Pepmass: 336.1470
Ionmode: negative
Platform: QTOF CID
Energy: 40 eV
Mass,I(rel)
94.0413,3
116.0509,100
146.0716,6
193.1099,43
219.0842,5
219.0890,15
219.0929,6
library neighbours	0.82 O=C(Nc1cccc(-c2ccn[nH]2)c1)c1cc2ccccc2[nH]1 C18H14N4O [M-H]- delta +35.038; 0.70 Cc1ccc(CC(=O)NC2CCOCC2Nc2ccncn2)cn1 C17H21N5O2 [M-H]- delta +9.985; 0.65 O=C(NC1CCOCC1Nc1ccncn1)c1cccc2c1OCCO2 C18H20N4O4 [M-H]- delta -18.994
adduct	[M-H]-
neutral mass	337.1539
formula	C18H19N5O2
rdbe	12
smiles	N#Cc1cccc(CC(=O)NC2CCOCC2Nc2ccncn2)c1
